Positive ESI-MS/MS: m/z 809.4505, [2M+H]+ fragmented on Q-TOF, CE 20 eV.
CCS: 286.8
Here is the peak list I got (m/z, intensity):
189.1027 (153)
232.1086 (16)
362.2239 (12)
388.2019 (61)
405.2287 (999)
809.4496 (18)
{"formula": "C24H28N4O2", "rdbe": "13", "groups": "amide, urea, benzene ring, indole", "smiles": "CC(NC(=O)c1cc2cc(C(C)(C)C)ccc2[nH]1)c1cccc(N2CCNC2=O)c1"}
